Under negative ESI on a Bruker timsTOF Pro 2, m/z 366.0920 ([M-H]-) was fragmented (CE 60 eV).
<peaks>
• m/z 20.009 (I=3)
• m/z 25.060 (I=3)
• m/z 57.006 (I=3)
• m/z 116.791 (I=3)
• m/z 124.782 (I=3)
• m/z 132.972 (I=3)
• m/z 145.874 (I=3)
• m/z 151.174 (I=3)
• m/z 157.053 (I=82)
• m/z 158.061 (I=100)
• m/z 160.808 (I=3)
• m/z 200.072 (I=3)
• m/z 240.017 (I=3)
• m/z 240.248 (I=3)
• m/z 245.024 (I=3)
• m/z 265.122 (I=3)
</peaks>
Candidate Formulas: C19H17N3O3S (+0.6 ppm), C14H18ClN7OS (+2.9 ppm), C12H11F6N7 (+3.4 ppm), C15H19ClN5O2P (+7.6 ppm); 117 CHNOPSFCl formulas within 10 ppm
Formula: C19H17N3O3S
Rdbe: 13
Smiles: n1c(-c2cccs2)oc(C)c1C(=O)NC(C)c1ccc2c(c1)CC(=O)N2
Name: 5-methyl-N-[1-(2-oxo-2,3-dihydro-1H-indol-5-yl)ethyl]-2-(thiophen-2-yl)-1,3-oxazole-4-carboxamide
